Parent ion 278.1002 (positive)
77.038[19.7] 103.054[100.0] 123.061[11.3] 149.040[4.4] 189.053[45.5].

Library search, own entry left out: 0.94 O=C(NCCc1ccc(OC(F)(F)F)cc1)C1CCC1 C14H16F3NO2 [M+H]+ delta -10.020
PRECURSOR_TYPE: [M+H]+
Formula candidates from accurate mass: C12H14F3NO3 (+1.2 ppm), C12H17F2NO2S (-6.8 ppm), C10H11F4N5 (-7.7 ppm), C6H17ClFN5O4 (-8.6 ppm); 24 CHNOPSFCl formulas within 10 ppm
What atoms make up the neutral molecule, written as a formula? C12H14F3NO3
What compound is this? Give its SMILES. COCC(=O)NC(C)c1ccc(OC(F)(F)F)cc1
Instrument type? Bruker timsTOF Pro 2
Energy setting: 40 eV
Collision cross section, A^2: 158.6
